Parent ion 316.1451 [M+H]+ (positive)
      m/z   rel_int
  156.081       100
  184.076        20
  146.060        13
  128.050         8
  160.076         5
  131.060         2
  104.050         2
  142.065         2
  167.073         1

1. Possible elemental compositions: C9H22FN5O4S (+0.5 ppm), C20H17N3O (+2.1 ppm), C9H20ClF2N7O (-2.4 ppm), C10H15F2N9O (+3.4 ppm), C12H21N5O3S (+4.2 ppm); 20 CHNOPSFCl formulas within 5 ppm
2. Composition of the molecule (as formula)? C20H17N3O
3. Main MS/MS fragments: 184.076 C12H10NO+, 156.081 C11H10N+, 128.050 C9H6N+
4. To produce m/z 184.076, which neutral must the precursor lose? C8H8N2
5. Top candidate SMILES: O=C(CCc1ccc2ccccc2n1)Nc1cccc2cc[nH]c12
6. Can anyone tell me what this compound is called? N-(1H-indol-7-yl)-3-(quinolin-2-yl)propanamide
7. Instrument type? Orbitrap ID-X
8. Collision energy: NCE 60
